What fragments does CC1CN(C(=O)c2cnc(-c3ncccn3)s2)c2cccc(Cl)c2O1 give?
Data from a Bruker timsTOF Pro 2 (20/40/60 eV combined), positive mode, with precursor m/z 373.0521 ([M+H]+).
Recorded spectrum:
106.040=14%; 123.002=2% = C5H3N2S+; 136.009=5% = C6H4N2S+; 154.006=3% = C7H5ClNO+; 162.013=13% = C7H4N3S+; 163.020=23%; 182.037=2% = C9H9ClNO+; 190.008=17% = C8H4N3OS+; 219.034=2% = C9H7N4OS+; 303.012=5% = C13H8ClN4OS+; 331.006=14% = C14H8ClN4O2S+; 373.053=100% = C17H14ClN4O2S+
Ion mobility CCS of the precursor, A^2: 183.7
